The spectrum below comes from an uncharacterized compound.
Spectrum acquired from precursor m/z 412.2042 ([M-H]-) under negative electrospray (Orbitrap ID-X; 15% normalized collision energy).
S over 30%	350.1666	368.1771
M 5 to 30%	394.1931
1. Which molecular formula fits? C21H28BN3O5
2. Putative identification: Delanzomib
3. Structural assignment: CC(C)CC(NC(=O)C(NC(=O)c1cccc(-c2ccccc2)n1)C(C)O)B(O)O
